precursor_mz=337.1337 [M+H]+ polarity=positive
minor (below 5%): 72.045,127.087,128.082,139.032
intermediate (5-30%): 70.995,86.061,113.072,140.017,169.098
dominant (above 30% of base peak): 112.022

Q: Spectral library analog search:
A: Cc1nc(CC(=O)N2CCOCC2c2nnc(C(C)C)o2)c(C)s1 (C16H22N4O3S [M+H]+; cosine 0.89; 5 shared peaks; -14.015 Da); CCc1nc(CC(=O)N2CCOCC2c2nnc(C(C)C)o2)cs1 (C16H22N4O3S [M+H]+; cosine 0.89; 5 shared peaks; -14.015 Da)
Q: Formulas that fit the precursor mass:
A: C13H14F2N8O (+1.7 ppm), C15H20N4O3S (+2.4 ppm), C19H22ClFO2 (-8.4 ppm); 65 CHNOPSFCl formulas within 10 ppm
Q: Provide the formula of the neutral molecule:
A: C15H20N4O3S
Q: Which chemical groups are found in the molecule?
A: amide; morpholine; thiazole
Q: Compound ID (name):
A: 2-(2-methyl-1,3-thiazol-4-yl)-1-{2-[5-(propan-2-yl)-1,3,4-oxadiazol-2-yl]morpholin-4-yl}ethan-1-one
Q: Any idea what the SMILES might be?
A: Cc1nc(CC(=O)N2CCOC(c3nnc(C(C)C)o3)C2)cs1
Q: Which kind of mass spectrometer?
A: Bruker timsTOF Pro 2
Q: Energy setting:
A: 60 eV
Q: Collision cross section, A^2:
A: 174.4
